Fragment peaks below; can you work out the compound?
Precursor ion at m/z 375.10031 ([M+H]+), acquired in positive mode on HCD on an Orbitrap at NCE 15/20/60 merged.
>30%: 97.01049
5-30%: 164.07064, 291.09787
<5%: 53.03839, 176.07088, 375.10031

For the [M+H]+ case the neutral comes to 375.10031 - 1.0073 = 374.0930 Da.
Formula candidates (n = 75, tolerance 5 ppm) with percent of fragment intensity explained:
C13H19ClN6O3S +0.7 ppm, 100%
C16H20F2N2O2S2 -1.0 ppm, 100%
C12H19N6O4PS +1.1 ppm, 100%
C18H18N2O5S -1.6 ppm, 100%
Rather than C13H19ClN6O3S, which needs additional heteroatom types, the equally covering C18H18N2O5S is selected (-1.6 ppm, RDBE 11).
Product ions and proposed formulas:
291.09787 C14H15N2O5+, loss of C4H4S
164.07064 C9H10NO2+, loss of C9H9NO3S
97.01049 C5H5S+, loss of C13H14N2O5
Substructure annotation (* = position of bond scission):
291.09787 *CN1C(=O)COCC1C(=O)Nc1ccc2c(c1)OCCO2
97.01049 *Cc1cccs1
Taken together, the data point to O=C(Nc1ccc2c(c1)OCCO2)C1COCC(=O)N1Cc1cccs1 (C18H18N2O5S).
